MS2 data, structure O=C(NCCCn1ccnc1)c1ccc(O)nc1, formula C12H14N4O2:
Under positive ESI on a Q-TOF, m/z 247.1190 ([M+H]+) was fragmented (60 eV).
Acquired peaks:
strong (>30%): 94.0290 122.0240
medium (5-30%): 66.0340
weak (<5%): 79.0181 95.0134
